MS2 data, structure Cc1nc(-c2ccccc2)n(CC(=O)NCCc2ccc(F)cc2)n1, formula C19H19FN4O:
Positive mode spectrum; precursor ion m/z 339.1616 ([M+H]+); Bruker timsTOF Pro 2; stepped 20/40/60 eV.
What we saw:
77.0389 5 C6H5+
103.0545 10 C8H7+
104.0499 12
109.0451 8 C7H6F+
115.0546 2
119.0608 5
123.0608 15 C8H8F+
131.0607 2
135.0607 3
160.0874 92 C9H10N3+
172.0874 5 C10H10N3+
200.0821 2 C11H10N3O+
339.1621 100 C19H20FN4O+
CCS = 180.2
